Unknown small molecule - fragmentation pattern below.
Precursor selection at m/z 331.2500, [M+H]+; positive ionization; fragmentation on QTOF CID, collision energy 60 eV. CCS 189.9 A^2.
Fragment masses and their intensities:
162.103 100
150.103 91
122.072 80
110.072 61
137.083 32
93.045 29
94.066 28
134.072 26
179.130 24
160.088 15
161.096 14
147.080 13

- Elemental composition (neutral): C19H30N4O
- Which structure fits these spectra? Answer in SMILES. n1(C2CC2)c(CNC(=O)CC2CCCCC2(C)C)nnc1C1CC1
